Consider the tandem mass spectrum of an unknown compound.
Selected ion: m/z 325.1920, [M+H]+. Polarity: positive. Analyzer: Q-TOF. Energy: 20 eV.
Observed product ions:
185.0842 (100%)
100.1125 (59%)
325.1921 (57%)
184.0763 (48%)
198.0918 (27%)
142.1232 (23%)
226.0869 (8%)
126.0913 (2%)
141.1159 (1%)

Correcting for [M+H]+, the parent compound comes out at 325.1920 - 1.0073 = 324.1847 Da.
27 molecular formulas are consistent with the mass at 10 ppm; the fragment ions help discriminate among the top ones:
C11H26FN6O2P +2.6 ppm, 99%
C20H24N2O2 +2.9 ppm, 99%
C13H21FN8O +7.7 ppm, 68%
Candidate C20H24N2O2 preferred (+2.9 ppm, RDBE 10); candidates such as C11H26FN6O2P achieve the same coverage only with more heteroatom kinds.
Assigned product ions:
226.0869 C14H12NO2+, loss of C6H13N
198.0918 C13H12NO+, loss of C7H13NO
185.0842 C12H11NO+, loss of C8H14NO
184.0763 C12H10NO+, loss of C8H15NO
142.1232 C8H16NO+, loss of C12H9NO
100.1125 C6H14N+, loss of C14H11NO2
Structural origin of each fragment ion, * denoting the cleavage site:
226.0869 *C(=O)COc1ccc(Nc2ccccc2)cc1
198.0918 *COc1ccc(Nc2ccccc2)cc1
185.0842 *Oc1ccc(Nc2ccccc2)cc1
184.0763 *Oc1ccc(Nc2ccccc2)cc1
The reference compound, CC1CCN(C(=O)COc2ccc(Nc3ccccc3)cc2)CC1, has the formula C20H24N2O2.
